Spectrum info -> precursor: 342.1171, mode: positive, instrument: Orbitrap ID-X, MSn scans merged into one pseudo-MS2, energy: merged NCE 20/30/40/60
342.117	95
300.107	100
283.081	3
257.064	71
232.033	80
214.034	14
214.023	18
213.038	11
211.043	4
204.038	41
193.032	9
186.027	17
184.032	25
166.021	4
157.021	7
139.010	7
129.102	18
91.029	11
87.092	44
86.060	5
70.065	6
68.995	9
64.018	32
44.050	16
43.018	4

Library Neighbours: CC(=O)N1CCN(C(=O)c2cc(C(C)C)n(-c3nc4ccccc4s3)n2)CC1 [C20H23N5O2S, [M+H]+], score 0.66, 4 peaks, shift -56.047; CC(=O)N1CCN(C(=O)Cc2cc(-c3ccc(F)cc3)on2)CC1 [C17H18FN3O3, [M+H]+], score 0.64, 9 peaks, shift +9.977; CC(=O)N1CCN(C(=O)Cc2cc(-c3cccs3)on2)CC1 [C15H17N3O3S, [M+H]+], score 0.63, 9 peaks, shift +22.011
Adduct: [M+H]+
Neutral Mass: 341.1100
Candidate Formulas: C14H14F3N5O2 (-0.4 ppm), C15H18F2N3O2P (-1.9 ppm), C11H24ClN5OS2 (-3.7 ppm); 33 CHNOPSFCl formulas within 5 ppm
Formula: C14H14F3N5O2
Fragments: 300.107 C12H13F3N5O+; 257.064 C10H8F3N4O+; 214.023 C8H3F3N3O+; 87.092 C4H11N2+; 64.018 C4H2N+
Neutral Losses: C2H2O (ketene) to 300.107
Smiles: CC(=O)N1CCN(C(=O)c2cncc3[nH]c(C(F)(F)F)nc23)CC1
